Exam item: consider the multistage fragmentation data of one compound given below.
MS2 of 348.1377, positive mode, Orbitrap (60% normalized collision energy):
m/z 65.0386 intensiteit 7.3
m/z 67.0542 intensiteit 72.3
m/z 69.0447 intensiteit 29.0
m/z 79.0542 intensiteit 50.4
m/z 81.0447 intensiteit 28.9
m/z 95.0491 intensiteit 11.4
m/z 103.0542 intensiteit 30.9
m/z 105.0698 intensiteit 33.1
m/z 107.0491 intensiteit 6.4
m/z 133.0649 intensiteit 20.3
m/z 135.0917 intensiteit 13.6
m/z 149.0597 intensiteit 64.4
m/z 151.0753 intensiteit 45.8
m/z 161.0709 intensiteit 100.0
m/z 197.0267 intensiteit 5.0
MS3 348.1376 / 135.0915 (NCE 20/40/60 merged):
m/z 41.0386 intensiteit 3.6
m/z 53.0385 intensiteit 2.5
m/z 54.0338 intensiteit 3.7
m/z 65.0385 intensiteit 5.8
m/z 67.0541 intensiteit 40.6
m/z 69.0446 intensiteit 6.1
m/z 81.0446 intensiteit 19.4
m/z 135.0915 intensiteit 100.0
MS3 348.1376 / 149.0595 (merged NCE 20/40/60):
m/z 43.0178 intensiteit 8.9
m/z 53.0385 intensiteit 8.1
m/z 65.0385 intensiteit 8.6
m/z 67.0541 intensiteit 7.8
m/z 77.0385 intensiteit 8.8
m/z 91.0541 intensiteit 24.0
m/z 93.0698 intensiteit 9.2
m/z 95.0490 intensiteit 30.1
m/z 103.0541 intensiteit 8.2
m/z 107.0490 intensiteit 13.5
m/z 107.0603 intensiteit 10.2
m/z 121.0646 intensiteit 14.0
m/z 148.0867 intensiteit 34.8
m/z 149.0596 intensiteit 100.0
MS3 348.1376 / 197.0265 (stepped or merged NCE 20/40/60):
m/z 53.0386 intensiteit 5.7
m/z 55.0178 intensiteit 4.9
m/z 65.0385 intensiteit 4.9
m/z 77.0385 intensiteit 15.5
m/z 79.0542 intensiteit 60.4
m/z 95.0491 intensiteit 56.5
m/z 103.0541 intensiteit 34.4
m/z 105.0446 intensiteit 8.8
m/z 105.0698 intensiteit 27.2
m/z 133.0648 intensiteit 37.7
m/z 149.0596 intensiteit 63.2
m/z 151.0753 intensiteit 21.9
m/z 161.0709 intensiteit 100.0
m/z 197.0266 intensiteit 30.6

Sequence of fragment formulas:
C17H22N3O3S+, minus C9H11NO3S gives C8H11N2+
C17H22N3O3S+, minus C8H13N3 gives C9H9O3S+
ADDUCT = [M+H]+
FORMULA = C17H21N3O3S
SMILES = CC1Cc2cc(S(=O)(=O)NC3CC(Cn4cccn4)C3)ccc2O1
